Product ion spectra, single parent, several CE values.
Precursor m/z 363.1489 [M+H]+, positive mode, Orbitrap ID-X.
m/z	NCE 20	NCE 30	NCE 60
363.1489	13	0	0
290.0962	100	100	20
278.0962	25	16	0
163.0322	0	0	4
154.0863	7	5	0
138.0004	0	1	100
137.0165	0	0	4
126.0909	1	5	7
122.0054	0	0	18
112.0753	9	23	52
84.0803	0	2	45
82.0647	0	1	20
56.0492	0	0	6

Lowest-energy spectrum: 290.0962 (C14H16N3O2S+) on top. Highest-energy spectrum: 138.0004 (C6H4NOS+) on top.
FRAGMENTS	290.0962 C14H16N3O2S+, 278.0962 C13H16N3O2S+, 138.0004 C6H4NOS+, 122.0054 C6H4NS+, 112.0753 C6H10NO+, 84.0803 C5H10N+, 82.0647 C5H8N+
FORMULA	C17H22N4O3S
SMILES	CCC(=O)NCc1ccc(-c2noc(C3CCN(C(C)=O)CC3)n2)s1
NAME	N-({5-[5-(1-ACETYLPIPERIDIN-4-YL)-1,2,4-OXADIAZOL-3-YL]THIOPHEN-2-YL}METHYL)PROPANAMIDE
